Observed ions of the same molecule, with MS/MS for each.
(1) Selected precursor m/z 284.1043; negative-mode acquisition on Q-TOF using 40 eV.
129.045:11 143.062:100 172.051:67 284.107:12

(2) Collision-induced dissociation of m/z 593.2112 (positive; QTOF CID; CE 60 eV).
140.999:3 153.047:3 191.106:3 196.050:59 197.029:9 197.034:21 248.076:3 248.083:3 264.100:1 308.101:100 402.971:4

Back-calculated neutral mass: 285.1116 from 284.1043 as [M-H]-; 285.1110 from 593.2112 as [2M+Na]+.
1. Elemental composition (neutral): C15H15N3O3
2. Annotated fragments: from the [2M+Na]+ precursor, 308.101 C15H15N3NaO3+; 248.083 C15H10N3O+; 196.050 C11H6N3O+
3. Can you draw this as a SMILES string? O=C(O)CC1(NC(=O)c2ccc3cccnc3n2)CCC1
